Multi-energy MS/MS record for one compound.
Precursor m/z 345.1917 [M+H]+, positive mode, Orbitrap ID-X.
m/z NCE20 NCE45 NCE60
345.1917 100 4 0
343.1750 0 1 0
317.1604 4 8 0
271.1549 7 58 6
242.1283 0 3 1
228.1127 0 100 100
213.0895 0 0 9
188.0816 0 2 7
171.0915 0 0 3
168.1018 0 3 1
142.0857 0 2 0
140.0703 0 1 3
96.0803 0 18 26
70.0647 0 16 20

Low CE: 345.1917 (C18H25N4O3+) most intense. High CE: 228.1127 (C13H14N3O+) most intense.
- Can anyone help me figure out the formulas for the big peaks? 271.1549 C15H19N4O+; 228.1127 C13H14N3O+; 96.0803 C6H10N+; 70.0647 C4H8N+
- Empirical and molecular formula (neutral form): C18H24N4O3
- SMILES: CCOC(=O)CN1CCC(c2nn(C)c(=O)n2-c2ccccc2)CC1
